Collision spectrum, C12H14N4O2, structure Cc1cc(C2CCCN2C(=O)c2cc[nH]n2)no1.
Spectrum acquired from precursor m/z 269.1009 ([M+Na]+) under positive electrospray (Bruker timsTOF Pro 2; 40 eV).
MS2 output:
70.0643 (Intensität 23)
78.0341 (Intensität 9)
79.0294 (Intensität 7)
95.0246 (Intensität 100)
133.0631 (Intensität 7)
148.0870 (Intensität 22)
164.1201 (Intensität 8)
